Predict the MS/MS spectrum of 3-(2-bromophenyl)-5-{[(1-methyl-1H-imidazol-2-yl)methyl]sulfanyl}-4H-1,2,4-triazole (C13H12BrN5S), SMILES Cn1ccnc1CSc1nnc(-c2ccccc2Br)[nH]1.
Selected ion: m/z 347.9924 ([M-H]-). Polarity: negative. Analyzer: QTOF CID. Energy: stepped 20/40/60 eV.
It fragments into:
78.919 54 Br-
224.926 27
252.931 100 C8H4BrN3S-
347.992 45 C13H11BrN5S-
CCS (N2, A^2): 170.9
